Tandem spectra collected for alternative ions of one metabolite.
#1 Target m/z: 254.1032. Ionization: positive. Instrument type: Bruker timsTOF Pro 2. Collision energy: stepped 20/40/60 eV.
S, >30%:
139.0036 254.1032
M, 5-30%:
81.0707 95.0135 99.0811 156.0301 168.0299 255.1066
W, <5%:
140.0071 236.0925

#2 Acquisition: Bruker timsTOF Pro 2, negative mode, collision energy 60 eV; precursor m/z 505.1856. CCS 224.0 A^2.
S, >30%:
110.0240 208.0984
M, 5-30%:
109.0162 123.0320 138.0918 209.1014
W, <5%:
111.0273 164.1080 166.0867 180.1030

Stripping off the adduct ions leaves 253.0959 from 254.1032 as [M+H]+; 253.0964 from 505.1856 as [2M-H]-.
- What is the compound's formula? C12H15NO5
- Major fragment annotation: from the [M+H]+ precursor, 168.0299 C7H6NO4+; 156.0301 C6H6NO4+; 139.0036 C6H3O4+; 99.0811 C6H11O+; 95.0135 C5H3O2+
- Give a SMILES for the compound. O=C(O)c1ccc(C(=O)NCC2CCCOC2)o1
